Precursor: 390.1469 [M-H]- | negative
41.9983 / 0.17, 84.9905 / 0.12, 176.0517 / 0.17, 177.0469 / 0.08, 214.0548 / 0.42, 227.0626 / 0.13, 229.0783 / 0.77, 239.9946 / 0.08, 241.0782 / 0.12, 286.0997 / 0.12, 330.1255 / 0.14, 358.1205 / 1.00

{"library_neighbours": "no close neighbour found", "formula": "C19H22FN3O5", "fragments": "358.1205 C18H17FN3O4-, 229.0783 C13H10FN2O-, 214.0548 C12H7FN2O-, 176.0517 C10H7FNO-, 41.9983 CNO-", "neutral_losses": "CH4O (methanol) to 358.1205", "name": "METHYL 4-{[1-(ETHOXYCARBONYL)PIPERIDIN-4-YL]AMINO}-6-FLUORO-2-OXO-1,2-DIHYDROQUINOLINE-3-CARBOXYLATE", "smiles": "CCOC(=O)N1CCC(Nc2c(C(=O)OC)c(=O)[nH]c3ccc(F)cc23)CC1", "instrument": "Orbitrap ID-X, MSn scans merged into one pseudo-MS2", "collision_energy": "merged NCE 20/30/40/60"}
